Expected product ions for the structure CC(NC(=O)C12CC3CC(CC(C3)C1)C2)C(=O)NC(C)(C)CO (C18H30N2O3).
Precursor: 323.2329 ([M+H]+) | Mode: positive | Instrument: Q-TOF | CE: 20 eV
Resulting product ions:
# >30%
90.092 [C4H12NO+]	234.149 [C14H20NO2+]	305.223 [C18H29N2O2+]	323.234 [C18H31N2O3+]
# 5-30%
72.081 [C4H10N+]	135.117 [C10H15+]	143.118 [C7H15N2O+]	163.112 [C11H15O+]	206.154 [C13H20NO+]
# <5%
233.164 [C14H21N2O+]
CCS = 184.9
